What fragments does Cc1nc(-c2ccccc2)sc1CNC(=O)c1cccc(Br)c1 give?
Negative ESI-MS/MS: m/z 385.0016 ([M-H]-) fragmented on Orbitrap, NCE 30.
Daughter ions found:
strong at m/z 78.918,174.038,197.955,281.958.
medium at m/z 41.998,70.996,126.001,385.001.
weak at m/z 136.022,214.916,254.948.
